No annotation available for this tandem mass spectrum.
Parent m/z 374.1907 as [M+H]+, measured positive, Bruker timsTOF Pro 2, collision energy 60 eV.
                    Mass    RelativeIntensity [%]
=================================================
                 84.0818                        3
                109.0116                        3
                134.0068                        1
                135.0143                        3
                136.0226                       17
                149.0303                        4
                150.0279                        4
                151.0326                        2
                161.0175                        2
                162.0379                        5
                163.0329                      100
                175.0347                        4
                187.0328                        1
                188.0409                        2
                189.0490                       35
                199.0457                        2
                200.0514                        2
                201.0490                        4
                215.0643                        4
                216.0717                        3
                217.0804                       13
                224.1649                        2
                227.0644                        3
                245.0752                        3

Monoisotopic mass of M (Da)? 373.1824
Report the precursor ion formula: C20H28N3O2S+
Which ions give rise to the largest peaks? 217.0804 C12H13N2S+; 189.0490 C10H9N2S+; 163.0329 C8H7N2S+; 162.0379 C9H8NS+; 136.0226 C7H6NS+
Any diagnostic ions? 84.0818 = tetrahydropyridinium (piperidine type)
State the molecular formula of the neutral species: C20H27N3O2S
Unsaturation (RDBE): 9
Suggested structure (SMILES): CCOC1CCN(C(=O)C2CCN(c3nc4ccccc4s3)CC2)CC1
